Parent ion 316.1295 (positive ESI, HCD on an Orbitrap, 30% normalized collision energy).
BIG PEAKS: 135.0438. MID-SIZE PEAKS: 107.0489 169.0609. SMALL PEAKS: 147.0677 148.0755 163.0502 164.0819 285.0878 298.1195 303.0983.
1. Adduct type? [M+H]+
2. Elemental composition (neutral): C16H17N3O4
3. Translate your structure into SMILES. Cc1n[nH]c(=O)c(C(=O)N(C)Cc2ccc(C(=O)O)cc2)c1C
